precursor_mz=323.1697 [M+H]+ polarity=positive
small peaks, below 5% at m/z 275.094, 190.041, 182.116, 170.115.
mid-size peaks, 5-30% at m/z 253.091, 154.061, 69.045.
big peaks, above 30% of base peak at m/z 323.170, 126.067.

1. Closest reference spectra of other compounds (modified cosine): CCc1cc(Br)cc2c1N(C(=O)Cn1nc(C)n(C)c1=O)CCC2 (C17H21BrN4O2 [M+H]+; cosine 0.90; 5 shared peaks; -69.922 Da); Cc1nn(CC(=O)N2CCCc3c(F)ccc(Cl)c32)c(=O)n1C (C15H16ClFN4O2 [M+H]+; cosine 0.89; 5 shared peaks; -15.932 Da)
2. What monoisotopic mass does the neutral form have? 322.1617
3. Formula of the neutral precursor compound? C13H21F3N4O2
4. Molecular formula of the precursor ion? C13H22F3N4O2+
5. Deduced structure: O=C(Cn1nc(C)n(C)c1=O)N(CC(C)(C)C)CC(F)(F)F
6. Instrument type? Bruker timsTOF Pro 2
7. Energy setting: 20/40/60 eV combined
8. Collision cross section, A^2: 170.1
